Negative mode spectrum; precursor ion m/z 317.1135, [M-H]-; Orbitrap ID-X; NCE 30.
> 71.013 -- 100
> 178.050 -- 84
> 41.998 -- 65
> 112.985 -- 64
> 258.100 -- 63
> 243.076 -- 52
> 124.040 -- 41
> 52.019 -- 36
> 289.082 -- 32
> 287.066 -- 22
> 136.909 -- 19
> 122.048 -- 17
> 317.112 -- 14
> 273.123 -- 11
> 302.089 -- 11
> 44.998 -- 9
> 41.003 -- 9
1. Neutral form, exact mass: 318.1216
2. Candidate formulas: C12H22F3O4P (0.0 ppm), C17H19FN2OS (+1.8 ppm), C16H18N2O5 (-2.5 ppm), C9H18N8O3S (-4.7 ppm); 24 CHNOPSFCl formulas within 5 ppm
3. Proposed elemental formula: C16H18N2O5
4. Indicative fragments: 41.998 = cyanate
5. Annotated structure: COc1cc(C(=O)Nc2onc3c2CCC3)cc(OC)c1OC
